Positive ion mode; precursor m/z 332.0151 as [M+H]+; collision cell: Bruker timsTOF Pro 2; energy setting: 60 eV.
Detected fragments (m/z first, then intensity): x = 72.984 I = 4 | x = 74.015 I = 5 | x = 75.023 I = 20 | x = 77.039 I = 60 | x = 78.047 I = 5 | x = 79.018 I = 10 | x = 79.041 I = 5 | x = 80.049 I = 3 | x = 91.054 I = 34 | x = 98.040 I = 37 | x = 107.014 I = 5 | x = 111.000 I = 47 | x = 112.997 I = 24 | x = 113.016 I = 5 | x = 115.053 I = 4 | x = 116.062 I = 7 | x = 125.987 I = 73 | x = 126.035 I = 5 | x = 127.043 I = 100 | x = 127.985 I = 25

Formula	C13H11ClFNO4S
Smiles	c1(NS(=O)(=O)c2ccc(OC)c(Cl)c2)c(O)cccc1F
